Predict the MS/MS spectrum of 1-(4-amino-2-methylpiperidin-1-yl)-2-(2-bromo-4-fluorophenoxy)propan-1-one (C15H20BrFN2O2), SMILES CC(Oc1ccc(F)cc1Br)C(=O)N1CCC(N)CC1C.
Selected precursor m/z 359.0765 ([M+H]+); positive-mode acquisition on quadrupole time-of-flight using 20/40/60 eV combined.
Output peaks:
70.066 3 C4H8N+
82.066 13 C5H8N+
84.082 4 C5H10N+
96.081 9 C6H10N+
97.090 17 C6H11N+
98.098 40 C6H12N+
109.046 16 C7H6F+
112.033 4 C6H5FO+
113.108 12 C6H13N2+
137.041 3 C8H6FO+
138.048 48 C8H7FO+
153.116 6 C9H15NO+
170.142 7 C9H18N2O+
172.941 5 C6H3BrF+
216.967 51 C8H7BrFO+
314.056 7 C14H18BrFNO+
342.051 40 C15H18BrFNO2+
359.077 100 C15H21BrFN2O2+
